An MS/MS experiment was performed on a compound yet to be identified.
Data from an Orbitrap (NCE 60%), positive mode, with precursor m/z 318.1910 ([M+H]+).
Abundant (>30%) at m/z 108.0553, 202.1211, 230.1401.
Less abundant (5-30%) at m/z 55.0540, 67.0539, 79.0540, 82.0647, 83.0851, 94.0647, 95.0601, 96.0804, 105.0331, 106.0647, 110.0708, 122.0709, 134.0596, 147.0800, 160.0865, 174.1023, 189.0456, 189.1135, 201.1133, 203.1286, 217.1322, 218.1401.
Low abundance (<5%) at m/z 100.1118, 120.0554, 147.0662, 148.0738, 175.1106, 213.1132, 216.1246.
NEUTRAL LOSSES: C4H8O2 (C4H8O2) to 230.1401
FORMULA: C16H23N5O2
SMILES: CC(C)OCC(=O)Nc1c(-c2cnn(C)c2)nc2n1CCCC2
